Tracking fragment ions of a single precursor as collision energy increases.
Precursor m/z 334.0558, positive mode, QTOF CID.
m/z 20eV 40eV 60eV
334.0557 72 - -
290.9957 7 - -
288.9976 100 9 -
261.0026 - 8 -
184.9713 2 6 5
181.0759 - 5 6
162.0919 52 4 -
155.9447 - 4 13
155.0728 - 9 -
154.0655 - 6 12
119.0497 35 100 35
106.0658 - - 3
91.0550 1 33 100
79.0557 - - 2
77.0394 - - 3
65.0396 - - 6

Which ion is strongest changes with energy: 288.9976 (C13H10BrN2O+) at the low end, 91.0550 (C7H7+) at the high end.
1. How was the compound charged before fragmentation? [M+H]+
2. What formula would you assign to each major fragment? 288.9976 C13H10BrN2O+; 162.0919 C10H12NO+; 155.9447 C5H3BrN+; 119.0497 C8H7O+; 91.0550 C7H7+
3. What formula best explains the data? C15H16BrN3O
4. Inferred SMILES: CCNC(=O)c1cccc(CNc2ncccc2Br)c1
